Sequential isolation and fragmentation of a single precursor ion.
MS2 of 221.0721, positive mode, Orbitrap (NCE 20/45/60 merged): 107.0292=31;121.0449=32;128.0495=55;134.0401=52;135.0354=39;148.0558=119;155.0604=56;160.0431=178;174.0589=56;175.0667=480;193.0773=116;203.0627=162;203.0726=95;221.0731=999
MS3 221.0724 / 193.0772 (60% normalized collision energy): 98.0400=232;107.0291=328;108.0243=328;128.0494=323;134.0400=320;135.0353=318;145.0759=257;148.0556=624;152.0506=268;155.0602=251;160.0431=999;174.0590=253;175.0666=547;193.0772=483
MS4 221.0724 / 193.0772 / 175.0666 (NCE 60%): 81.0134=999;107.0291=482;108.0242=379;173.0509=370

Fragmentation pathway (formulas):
C11H10FN2O2+, minus CO gives C10H10FN2O+, minus H2O gives C10H8FN2+
Adduct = [M+H]+
Formula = C11H9FN2O2
Smiles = Cc1nc2cc(F)cc(C(=O)O)c2nc1C
